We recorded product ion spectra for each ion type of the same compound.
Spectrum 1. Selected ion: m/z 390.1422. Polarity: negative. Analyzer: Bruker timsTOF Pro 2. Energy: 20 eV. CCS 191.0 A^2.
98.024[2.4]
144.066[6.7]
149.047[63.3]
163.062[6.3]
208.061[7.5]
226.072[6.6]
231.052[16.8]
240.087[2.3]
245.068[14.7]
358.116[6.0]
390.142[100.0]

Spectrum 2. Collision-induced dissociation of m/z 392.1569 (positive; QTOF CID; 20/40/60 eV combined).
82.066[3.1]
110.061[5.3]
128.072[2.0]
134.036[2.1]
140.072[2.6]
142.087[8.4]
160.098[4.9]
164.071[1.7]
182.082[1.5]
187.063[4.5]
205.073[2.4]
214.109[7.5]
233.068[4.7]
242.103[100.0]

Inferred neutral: 391.1495 from 390.1422 as [M-H]-; 391.1496 from 392.1569 as [M+H]+
Molecular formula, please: C17H21N5O6
Product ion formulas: from the [M+H]+ precursor, 242.103 C12H12N5O+; 233.068 C10H9N4O3+; 160.098 C7H14NO3+; 142.087 C7H12NO2+; 110.061 C6H8NO+
2D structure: COC(=O)C1CC(O)CN(C(=O)CCC(=O)Nc2ccc3[nH]c(=O)[nH]c3n2)C1
